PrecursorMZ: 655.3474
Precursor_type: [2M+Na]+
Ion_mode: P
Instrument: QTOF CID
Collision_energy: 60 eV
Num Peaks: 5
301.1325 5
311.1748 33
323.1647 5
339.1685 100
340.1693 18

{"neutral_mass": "316.1787", "formula": "C18H24N2O3", "fragments": "339.1685 C18H24N2NaO3+"}
